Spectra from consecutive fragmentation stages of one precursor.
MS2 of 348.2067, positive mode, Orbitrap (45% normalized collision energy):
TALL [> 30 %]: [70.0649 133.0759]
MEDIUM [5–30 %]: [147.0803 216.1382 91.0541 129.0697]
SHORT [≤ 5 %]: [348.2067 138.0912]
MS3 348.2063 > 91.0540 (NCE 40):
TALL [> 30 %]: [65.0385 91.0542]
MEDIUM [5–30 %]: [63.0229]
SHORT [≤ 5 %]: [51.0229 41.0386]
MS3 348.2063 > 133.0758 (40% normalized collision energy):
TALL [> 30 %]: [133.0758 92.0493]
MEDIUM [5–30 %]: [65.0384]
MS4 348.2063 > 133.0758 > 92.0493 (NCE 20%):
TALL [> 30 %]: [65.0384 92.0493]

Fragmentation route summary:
C22H26N3O+ -(C15H19N3O)-> C7H7+
C22H26N3O+ -(C14H17NO)-> C8H9N2+ -(C2H3N)-> C6H6N+
Which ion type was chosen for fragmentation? [M+H]+. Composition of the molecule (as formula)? C22H25N3O. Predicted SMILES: Cc1nc2ccccc2n1C1CCN(C(=O)CCCc2ccccc2)C1.
